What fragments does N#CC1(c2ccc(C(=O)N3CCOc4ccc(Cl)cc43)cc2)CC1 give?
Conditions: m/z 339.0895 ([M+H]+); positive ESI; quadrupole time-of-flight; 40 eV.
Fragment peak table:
115.0550 29 C9H7+
116.0524 7
140.0502 3 C10H6N+
141.0581 7 C10H7N+
142.0656 21 C10H8N+
170.0614 100 C11H8NO+
